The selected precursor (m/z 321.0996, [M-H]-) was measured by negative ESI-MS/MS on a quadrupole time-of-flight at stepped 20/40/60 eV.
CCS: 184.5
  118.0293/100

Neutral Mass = 322.1066
Formula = C17H14N4O3
Name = 3-[(3-cyanophenoxy)methyl]-N-[(1H-pyrazol-3-yl)methyl]furan-2-carboxamide
Smiles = N#Cc1cccc(OCc2ccoc2C(=O)NCc2cc[nH]n2)c1
